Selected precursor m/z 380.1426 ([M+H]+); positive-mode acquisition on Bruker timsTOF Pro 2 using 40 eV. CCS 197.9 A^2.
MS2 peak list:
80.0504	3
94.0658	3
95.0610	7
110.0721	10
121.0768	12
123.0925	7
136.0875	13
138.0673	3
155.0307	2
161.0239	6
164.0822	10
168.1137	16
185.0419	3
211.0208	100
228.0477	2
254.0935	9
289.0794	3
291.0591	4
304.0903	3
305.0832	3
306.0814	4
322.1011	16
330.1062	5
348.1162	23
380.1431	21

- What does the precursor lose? CH4O (methanol) to 348.1162
- Neutral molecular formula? C18H19F2N3O4
- Any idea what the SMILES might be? n1c(C)c(NC(=O)c2cc3ccc(OC(F)F)cc3o2)c(C)n1CCOC
- State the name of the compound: 6-(difluoromethoxy)-N-[1-(2-methoxyethyl)-3,5-dimethyl-1H-pyrazol-4-yl]-1-benzofuran-2-carboxamide
